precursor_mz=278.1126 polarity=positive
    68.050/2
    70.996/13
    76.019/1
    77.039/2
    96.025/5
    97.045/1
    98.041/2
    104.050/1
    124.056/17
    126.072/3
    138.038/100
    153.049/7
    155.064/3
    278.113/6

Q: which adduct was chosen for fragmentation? [M+H]+. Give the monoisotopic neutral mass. 277.1049. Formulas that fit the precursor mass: C9H19F3NO3P (-0.5 ppm), C14H16FN3S (+1.5 ppm), C6H15ClF3N7 (+8.5 ppm); 22 CHNOPSFCl formulas within 10 ppm. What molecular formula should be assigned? C14H16FN3S. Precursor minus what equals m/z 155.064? C7H6FN. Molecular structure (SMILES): CC(NCc1csc(C2CC2)n1)c1cncc(F)c1. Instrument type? Bruker timsTOF Pro 2. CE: stepped 20/40/60 eV. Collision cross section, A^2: 161.5.
